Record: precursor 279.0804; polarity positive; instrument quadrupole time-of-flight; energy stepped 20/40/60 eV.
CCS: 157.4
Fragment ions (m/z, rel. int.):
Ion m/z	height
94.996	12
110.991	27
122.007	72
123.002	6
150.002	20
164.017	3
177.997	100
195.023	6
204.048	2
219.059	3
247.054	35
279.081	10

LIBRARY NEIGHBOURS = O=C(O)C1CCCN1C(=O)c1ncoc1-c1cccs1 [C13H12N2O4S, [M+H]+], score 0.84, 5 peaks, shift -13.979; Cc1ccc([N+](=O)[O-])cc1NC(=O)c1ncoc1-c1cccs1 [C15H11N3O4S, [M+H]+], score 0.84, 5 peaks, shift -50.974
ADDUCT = [M+H-CH3OH]+
NEUTRAL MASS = 310.0987
FORMULA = C14H18N2O4S
SMILES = CCC(NC(=O)c1ncoc1-c1cccs1)C(OC)OC
